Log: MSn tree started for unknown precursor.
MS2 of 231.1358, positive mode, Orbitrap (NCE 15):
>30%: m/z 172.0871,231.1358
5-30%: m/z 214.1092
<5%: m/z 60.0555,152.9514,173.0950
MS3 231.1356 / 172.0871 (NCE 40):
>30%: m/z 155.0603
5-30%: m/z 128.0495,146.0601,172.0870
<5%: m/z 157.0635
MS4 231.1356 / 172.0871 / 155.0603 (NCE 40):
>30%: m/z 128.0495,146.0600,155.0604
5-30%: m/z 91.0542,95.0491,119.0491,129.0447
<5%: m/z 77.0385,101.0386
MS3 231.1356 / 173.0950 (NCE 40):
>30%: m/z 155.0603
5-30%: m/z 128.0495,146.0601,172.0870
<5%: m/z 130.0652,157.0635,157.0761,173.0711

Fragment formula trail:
C11H15N6+, minus CH5N3 gives C10H10N3+, minus H3N gives C10H7N2+
C11H15N6+, minus CH4N3 gives C10H11N3+
Q: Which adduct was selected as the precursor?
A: [M+H]+
Q: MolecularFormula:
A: C11H14N6
Q: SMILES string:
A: N=C(N)c1cccc2c1CCC2=NN=C(N)N
Q: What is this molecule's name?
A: Sardomozide
